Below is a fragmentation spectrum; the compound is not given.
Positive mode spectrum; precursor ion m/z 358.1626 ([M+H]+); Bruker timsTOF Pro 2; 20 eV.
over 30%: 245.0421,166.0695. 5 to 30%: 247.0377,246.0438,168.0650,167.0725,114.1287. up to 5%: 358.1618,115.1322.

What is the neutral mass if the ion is [M+H]+? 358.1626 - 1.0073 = 357.1553 Da.
Of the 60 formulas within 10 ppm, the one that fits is C16H27N3O2S2 (+2.4 ppm, RDBE 5).
Assigned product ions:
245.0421 C9H13N2O2S2+, loss of C7H15N
166.0695 C9H12NS+, loss of C7H16N2O2S
114.1287 C7H16N+, loss of C9H12N2O2S2
Fragment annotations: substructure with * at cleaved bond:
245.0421 *S(=O)(=O)NC1(c2nc(C)cs2)CCCC1
166.0695 *C1(c2nc(C)cs2)CCCC1
114.1287 *N(C)C1CCCCC1
Result: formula C16H27N3O2S2, SMILES Cc1csc(C2(NS(=O)(=O)N(C)C3CCCCC3)CCCC2)n1
